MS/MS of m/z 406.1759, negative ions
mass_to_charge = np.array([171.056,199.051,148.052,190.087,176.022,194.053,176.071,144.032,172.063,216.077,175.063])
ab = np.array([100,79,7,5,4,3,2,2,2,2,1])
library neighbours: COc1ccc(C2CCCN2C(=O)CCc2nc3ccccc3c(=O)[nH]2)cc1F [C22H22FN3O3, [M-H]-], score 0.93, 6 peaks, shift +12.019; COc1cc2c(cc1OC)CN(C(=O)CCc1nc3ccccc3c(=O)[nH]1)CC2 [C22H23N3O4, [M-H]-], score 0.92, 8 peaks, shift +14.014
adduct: [M-H]-
candidate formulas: C18H25F4N3O3 (-0.1 ppm), C16H30N3O7P (+2.6 ppm), C23H25N3O4 (-3.3 ppm); 54 CHNOPSFCl formulas within 5 ppm
formula: C23H25N3O4
fragments: 199.051 C11H7N2O2-, 190.087 C11H12NO2-, 171.056 C10H7N2O-
smiles: COc1ccc(C2CCCN2C(=O)CCc2nc(=O)c3ccccc3[nH]2)cc1OC
instrument: Orbitrap ID-X
collision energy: 45% (normalized)
